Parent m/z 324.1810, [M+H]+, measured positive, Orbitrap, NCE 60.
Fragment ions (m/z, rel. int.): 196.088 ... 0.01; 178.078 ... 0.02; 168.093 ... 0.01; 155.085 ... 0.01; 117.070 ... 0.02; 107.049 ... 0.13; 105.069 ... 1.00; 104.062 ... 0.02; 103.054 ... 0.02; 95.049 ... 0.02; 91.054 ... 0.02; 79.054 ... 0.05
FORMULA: C18H21N5O
FRAGMENTS: 107.049 C7H7O+; 105.069 C8H9+; 79.054 C6H7+
SMILES: CCn1nnnc1NCc1cccc(OCc2ccc(C)cc2)c1
